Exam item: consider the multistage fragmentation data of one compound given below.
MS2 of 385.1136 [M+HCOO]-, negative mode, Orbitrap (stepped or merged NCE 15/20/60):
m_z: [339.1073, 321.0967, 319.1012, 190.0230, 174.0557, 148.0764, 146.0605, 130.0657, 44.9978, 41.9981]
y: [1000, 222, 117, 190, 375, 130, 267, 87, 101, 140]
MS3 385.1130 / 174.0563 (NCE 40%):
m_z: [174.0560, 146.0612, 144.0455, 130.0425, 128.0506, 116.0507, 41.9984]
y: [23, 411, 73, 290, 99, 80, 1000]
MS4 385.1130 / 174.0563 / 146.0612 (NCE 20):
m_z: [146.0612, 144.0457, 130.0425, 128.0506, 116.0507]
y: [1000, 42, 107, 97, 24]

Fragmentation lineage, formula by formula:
C16H16F3N4O4-, minus C6H8F3N3O2 gives C10H8NO2-, minus CO gives C9H8NO-
- Chemical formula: C15H15F3N4O2
- What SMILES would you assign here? O=C(Nc1cnn(CC(F)(F)F)c1)NC1c2ccccc2CC1O
